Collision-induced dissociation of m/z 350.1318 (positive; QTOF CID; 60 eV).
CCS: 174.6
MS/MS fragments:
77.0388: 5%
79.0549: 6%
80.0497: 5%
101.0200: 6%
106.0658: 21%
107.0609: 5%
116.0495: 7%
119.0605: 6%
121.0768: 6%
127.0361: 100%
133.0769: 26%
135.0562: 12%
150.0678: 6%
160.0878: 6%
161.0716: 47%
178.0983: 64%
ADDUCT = [M+H]+
FORMULA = C17H17F2N3O3
SMILES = O=C(O)c1cn[nH]c1C1CCCCN1C(=O)Cc1ccc(F)cc1F
